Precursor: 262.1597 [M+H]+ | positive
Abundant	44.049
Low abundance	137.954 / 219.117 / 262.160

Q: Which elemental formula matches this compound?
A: C19H19N
Q: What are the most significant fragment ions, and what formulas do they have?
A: 44.049 C2H6N+
Q: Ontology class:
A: Benzenoids > Dibenzocycloheptenes
Q: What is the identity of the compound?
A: Setiptiline
Q: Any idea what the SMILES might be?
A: CN1CCC2=C(C1)c1ccccc1Cc1ccccc12
Q: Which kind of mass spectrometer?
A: Orbitrap ID-X
Q: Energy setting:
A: NCE 30%
